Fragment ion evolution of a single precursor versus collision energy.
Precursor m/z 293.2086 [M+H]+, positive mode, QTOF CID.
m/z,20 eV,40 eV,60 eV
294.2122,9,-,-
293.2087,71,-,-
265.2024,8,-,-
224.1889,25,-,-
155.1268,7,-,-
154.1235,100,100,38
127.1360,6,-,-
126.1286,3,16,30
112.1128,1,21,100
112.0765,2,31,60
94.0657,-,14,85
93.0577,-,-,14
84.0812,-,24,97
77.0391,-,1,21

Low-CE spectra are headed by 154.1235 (C9H16NO+); high-CE spectra are headed by 112.1128 (C7H14N+).
Which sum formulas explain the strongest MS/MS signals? 154.1235 C9H16NO+; 126.1286 C8H16N+; 112.1128 C7H14N+; 112.0765 C6H10NO+; 94.0657 C6H8N+; 93.0577 C6H7N+; 84.0812 C5H10N+; 77.0391 C6H5+. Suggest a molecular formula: C14H24N6O. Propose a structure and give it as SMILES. C1CC(C(=O)N2CCCC2c2nnn[nH]2)CCN1C(C)C.
